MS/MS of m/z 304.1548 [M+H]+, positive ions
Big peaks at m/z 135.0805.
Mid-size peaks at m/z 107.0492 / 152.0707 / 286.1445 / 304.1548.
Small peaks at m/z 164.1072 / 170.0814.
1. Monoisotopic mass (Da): 303.1471
2. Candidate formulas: C10H21N7O2S (-0.7 ppm), C17H21NO4 (+1.5 ppm), C15H23F2NOS (+2.2 ppm), C10H18F5N5 (-2.4 ppm), C11H22N5O3P (+4.9 ppm); 11 CHNOPSFCl formulas within 5 ppm
3. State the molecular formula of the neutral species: C17H21NO4
4. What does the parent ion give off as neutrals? H2O (water) to 286.1445
5. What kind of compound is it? Benzenoids > Benzene and substituted derivatives > Phenethylamines
6. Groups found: phenol, alcohol, secondary amine, benzene ring
7. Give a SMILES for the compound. c1c(O)cc(O)cc1C(O)CNC(C)Cc1ccc(O)cc1
8. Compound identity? fenoterol
9. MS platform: Orbitrap ID-X
10. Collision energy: NCE 20
